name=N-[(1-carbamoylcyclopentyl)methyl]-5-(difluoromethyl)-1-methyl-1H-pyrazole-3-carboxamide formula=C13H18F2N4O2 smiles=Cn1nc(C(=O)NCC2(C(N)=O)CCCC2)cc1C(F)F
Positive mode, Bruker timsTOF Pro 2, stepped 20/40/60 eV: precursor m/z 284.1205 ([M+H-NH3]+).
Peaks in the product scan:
dominant (> 30 %): 159.036 [C6H5F2N2O+] / 139.031 [C6H4FN2O+]. intermediate (5–30 %): 102.048 / 103.054 / 81.070 [C6H9+] / 90.046 / 95.060 [C5H7N2+] / 225.088.
